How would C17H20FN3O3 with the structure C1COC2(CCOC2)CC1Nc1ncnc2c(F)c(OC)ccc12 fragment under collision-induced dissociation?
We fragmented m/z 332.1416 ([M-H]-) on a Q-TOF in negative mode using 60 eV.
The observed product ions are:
>30%	177.036	202.042 [C10H5FN3O-]	216.058 [C11H7FN3O-]
5-30%	129.033	135.013	149.039	157.029	161.015 [C8H2FN2O-]	163.031 [C8H4FN2O-]	188.027 [C9H3FN3O-]	189.045	190.043 [C9H5FN3O-]	204.058 [C10H7FN3O-]	215.052	230.074 [C12H9FN3O-]	272.085 [C14H11FN3O2-]
<5%	154.041 [C9H4N3-]	176.039 [C9H5FN2O-]	214.043 [C11H5FN3O-]	242.074 [C13H9FN3O-]
CCS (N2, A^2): 180.7
